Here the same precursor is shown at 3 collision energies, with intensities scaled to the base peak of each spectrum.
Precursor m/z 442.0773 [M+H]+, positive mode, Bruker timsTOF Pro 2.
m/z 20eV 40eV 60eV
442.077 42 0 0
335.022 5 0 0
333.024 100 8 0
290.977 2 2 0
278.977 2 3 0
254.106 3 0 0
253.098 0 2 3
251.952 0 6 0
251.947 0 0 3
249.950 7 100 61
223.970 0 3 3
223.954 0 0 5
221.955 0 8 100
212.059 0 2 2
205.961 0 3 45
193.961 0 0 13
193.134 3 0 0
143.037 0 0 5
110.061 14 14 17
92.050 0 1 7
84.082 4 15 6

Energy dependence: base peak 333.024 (C15H14BrN2O2+) at low CE -> 221.955 (C9H5BrNO+) at high CE.
{"fragments": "333.024 C15H14BrN2O2+, 249.950 C10H5BrNO2+, 221.955 C9H5BrNO+, 205.961 C9H5BrN+, 193.961 C8H5BrN+, 110.061 C6H8NO+, 84.082 C5H10N+", "formula": "C21H20BrN3O3", "smiles": "c12cccc(Br)c1ncc(O)c2C(=O)N1CCC(Oc2ccc(C)cn2)CC1"}
